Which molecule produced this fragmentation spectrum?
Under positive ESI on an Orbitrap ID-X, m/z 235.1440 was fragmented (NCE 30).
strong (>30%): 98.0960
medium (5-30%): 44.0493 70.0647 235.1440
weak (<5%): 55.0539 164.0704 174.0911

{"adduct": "[M+H]+", "formula": "C13H18N2O2", "smiles": "CN1CCC(Nc2ccccc2C(=O)O)CC1"}
